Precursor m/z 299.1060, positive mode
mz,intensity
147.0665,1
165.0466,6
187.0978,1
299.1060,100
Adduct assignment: [M+H]+. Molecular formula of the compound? C16H15ClN4. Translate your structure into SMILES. Clc1ccc(C2CCCN2c2ncnc3[nH]ccc23)cc1. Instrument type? Orbitrap ID-X. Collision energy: NCE 20.
